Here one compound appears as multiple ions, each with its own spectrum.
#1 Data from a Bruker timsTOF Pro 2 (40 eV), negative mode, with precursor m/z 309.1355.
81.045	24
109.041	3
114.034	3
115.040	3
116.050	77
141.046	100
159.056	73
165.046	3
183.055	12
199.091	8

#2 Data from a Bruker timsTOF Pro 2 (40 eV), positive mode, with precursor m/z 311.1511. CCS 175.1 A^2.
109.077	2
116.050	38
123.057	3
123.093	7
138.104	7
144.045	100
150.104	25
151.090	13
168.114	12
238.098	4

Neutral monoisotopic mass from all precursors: 310.1428 from 309.1355 as [M-H]-; 310.1438 from 311.1511 as [M+H]+.
{"formula": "C17H18N4O2", "fragments": "from the [M-H]- precursor, 183.055 C11H7N2O-; 159.056 C9H7N2O-; 141.046 C9H5N2-; 116.050 C8H6N-; 81.045 C4H5N2-", "smiles": "Cn1ccnc1C1OCCC1NC(=O)c1cccc2cc[nH]c12"}
